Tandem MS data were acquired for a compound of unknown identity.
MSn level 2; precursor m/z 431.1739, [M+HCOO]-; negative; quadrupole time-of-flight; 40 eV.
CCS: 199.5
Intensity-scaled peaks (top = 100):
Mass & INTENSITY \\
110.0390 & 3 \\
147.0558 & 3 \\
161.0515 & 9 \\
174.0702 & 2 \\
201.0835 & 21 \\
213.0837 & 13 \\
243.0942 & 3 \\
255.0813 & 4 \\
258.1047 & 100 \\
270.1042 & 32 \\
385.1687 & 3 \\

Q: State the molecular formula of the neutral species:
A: C20H23FN4O3
Q: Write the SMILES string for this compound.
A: c1(-n2cc(C3C(CNC(=O)C4CCCO4)CC(=O)N3C)cn2)ccc(F)cc1
